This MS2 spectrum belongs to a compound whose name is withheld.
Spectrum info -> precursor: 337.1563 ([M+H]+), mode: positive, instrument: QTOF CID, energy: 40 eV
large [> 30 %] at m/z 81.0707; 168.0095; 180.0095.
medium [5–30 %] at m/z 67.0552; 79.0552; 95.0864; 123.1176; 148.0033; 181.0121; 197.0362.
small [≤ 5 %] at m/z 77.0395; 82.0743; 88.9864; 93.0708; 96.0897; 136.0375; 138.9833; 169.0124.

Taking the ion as [M+H]+, the neutral mass is 337.1563 - 1.0073 = 336.1490 Da.
formula_candidates=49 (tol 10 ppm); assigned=C15H23F3N2OS; error=+2.1 ppm; rdbe=4
Interpreting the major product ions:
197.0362 C6H8F3N2S+, loss of C9H16O
180.0095 C6H5F3NS+, loss of C9H19NO
168.0095 C5H5F3NS+, loss of C10H19NO
95.0864 C7H11+, loss of C8H13F3N2OS
81.0707 C6H9+, loss of C9H15F3N2OS
These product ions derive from C1(C(CCO)NCc2sc(C)nc2C(F)(F)F)CCCCC1, molecular formula C15H23F3N2OS.
